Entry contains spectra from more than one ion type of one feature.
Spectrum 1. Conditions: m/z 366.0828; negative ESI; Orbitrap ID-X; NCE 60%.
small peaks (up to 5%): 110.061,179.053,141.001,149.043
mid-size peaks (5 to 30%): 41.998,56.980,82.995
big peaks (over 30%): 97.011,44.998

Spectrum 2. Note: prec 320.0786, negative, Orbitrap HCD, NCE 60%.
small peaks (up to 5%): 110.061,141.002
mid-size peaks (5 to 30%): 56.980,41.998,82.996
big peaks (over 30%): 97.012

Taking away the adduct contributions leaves 321.0846 from 366.0828 as [M+HCOO]-; 321.0859 from 320.0786 as [M-H]-.
1. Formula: C16H19NO2S2
2. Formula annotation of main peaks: from the [M-H]- precursor, 97.012 C5H5S-; 82.996 C4H3S-; 41.998 CNO-
3. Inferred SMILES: Cc1csc(C(=O)NC(c2cccs2)C2CCOCC2)c1
4. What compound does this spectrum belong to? 4-methyl-N-[(oxan-4-yl)(thiophen-2-yl)methyl]thiophene-2-carboxamide
